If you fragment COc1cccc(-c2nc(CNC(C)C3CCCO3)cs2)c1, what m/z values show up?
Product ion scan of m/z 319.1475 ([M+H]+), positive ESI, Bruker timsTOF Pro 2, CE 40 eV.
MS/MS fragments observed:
# FAINT, ≤ 5 %
160.076; 177.037; 189.025 [C10H7NOS+]
# MODERATE, 5–30 %
206.046
# INTENSE, > 30 %
204.049 [C11H10NOS+]; 134.061; 70.995
CCS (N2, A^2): 178.4
